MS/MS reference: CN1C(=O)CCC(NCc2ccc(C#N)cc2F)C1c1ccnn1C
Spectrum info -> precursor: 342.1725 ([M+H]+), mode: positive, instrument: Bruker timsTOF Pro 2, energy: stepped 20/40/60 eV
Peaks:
30-100%: 134.0406 311.1308
5-30%: 342.1723 150.1033 283.1353 107.0295 269.1201 177.0899 208.1326 228.0937 148.0875 257.1200
